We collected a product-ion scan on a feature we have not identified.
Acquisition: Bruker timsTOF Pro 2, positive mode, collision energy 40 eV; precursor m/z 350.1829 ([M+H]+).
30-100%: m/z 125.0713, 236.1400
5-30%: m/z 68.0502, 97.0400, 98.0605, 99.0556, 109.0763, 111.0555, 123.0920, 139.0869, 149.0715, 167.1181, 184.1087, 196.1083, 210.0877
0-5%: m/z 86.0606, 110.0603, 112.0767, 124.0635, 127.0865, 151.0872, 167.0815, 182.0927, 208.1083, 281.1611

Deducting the [M+H]+ adduct from the precursor gives 350.1829 - 1.0073 = 349.1756 Da.
Considering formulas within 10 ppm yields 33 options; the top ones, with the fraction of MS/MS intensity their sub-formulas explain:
C16H23N5O4 +1.8 ppm, 100%
C14H25F2N5OS +2.4 ppm, 100%
C10H24N9O3P +4.7 ppm, 100%
C14H20FN9O -5.3 ppm, 100%
C14H22F3N5O2 +8.8 ppm, 100%
Coverage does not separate C16H23N5O4 from C10H24N9O3P; the formula is C16H23N5O4 (+1.8 ppm, RDBE 8).
Explained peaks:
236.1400 C12H18N3O2+, loss of C4H6N2O2
149.0715 C8H9N2O+, loss of C8H15N3O3
139.0869 C7H11N2O+, loss of C9H13N3O3
125.0713 C6H9N2O+, loss of C10H15N3O3
123.0920 C7H11N2+, loss of C9H13N3O4
99.0556 C4H7N2O+, loss of C12H17N3O3
98.0605 C5H8NO+, loss of C11H16N4O3
Correct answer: Cc1nn(C)c(C)c1OCC(=O)N1CC(O)C(Oc2cnn(C)c2)C1 with formula C16H23N5O4
